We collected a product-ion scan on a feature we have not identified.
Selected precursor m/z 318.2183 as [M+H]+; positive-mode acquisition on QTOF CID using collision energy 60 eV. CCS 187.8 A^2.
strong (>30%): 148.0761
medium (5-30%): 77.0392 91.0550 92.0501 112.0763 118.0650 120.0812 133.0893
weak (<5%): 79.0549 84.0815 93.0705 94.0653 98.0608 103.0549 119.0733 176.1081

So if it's [M+H]+, the molecule itself is 318.2183 - 1.0073 = 317.2110 Da.
Against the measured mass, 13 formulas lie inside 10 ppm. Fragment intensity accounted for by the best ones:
C11H27N9S 0.0 ppm, 31%
C18H27N3O2 +2.2 ppm, 100%
C13H28ClN7 +4.9 ppm, 61%
C11H24FN9O +7.1 ppm, 43%
C13H25F2N7 -9.2 ppm, 31%
Assigning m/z 98.0608 as C5H8NO+ works for C18H27N3O2; the same peak has no subformula in C13H28ClN7.
Going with C18H27N3O2 here - most fragments fit it, +2.2 ppm off, RDBE 7.
MS2 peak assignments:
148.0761 C9H10NO+, loss of C9H18N2O
133.0893 C9H11N+, loss of C9H17N2O2
120.0812 C8H10N+, loss of C10H18N2O2
118.0650 C8H8N+, loss of C10H20N2O2
112.0763 C6H10NO+, loss of C12H18N2O
92.0501 C6H6N+, loss of C12H22N2O2
77.0392 C6H5+, loss of C12H23N3O2; phenyl
Fragment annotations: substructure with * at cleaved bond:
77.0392 *c1ccc(*)cc1
Answer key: N,N-diethyl-4-{octahydropyrazino[2,1-c][1,4]oxazine-8-carbonyl}aniline (C18H27N3O2); SMILES N(CC)(CC)c1ccc(C(=O)N2CCN3CCOCC3C2)cc1
